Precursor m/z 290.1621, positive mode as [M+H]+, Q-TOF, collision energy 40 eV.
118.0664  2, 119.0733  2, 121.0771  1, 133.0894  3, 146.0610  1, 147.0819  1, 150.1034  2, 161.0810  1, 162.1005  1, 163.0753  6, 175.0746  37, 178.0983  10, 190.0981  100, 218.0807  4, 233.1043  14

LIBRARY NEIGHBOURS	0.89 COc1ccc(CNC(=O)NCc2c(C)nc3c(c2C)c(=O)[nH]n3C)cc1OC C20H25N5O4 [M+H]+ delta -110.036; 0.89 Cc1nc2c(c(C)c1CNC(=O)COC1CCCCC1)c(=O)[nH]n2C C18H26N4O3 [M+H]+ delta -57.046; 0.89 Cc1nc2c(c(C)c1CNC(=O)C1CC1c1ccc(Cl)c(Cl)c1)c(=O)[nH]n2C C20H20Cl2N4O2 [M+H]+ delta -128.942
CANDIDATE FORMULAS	C14H19N5O2 (+3.3 ppm), C9H19F4N5O (+7.8 ppm), C13H23NO6 (+7.9 ppm); 13 CHNOPSFCl formulas within 10 ppm
FORMULA	C14H19N5O2
FRAGMENTS	233.1043 C11H13N4O2+; 218.0807 C10H10N4O2+; 190.0981 C10H12N3O+; 178.0983 C9H12N3O+
SMILES	Cc1nc2c(c(C)c1CNC(=O)NC1CC1)c(=O)[nH]n2C
